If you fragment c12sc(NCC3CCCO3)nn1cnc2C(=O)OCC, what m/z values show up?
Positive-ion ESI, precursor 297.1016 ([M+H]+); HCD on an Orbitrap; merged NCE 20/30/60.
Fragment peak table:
ABUNDANT (above 30% of base peak): 269.0701 [C10H13N4O3S+] | LESS ABUNDANT (5-30%): 43.0177 [C2H3O+] 57.0696 [C4H9+] 67.0539 [C5H7+] 85.0645 [C5H9O+] 185.0126 [C5H5N4O2S+] 251.0599 [C10H11N4O2S+] 297.1018 [C12H17N4O3S+] | LOW ABUNDANCE (below 5%): 55.0539 [C4H7+] 61.0103 79.0208 96.9852 197.0124 [C6H5N4O2S+] 218.9733
